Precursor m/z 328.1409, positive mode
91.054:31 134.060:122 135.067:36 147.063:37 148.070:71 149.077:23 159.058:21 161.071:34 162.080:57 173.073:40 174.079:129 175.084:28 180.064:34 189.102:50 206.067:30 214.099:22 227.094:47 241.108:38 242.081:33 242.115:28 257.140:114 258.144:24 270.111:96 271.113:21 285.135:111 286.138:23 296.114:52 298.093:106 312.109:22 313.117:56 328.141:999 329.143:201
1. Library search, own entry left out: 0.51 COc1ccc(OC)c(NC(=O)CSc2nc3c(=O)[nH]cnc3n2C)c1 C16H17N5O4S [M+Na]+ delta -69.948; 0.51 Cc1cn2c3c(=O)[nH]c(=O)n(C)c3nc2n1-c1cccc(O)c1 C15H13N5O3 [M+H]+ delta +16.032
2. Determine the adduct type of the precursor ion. [M+H]+
3. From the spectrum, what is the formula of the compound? C16H17N5O3
4. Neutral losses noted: CH3 (a methyl radical) to 313.117, CH4O (methanol) to 296.114
5. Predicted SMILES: COc1ccc(C)cc1N1CCn2c1nc1c2c(=O)[nH]c(=O)n1C
6. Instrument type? Bruker timsTOF Pro 2
7. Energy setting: stepped 20/40/60 eV
8. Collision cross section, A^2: 175.9
